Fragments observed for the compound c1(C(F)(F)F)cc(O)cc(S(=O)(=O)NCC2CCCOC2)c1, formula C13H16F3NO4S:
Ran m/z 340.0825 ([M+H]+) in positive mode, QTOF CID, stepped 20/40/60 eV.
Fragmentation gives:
340.0835:32 254.0111:39 224.9825:18 189.0275:24 161.0213:100 99.0815:36 81.0712:35 79.0555:20
Collision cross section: 172.6
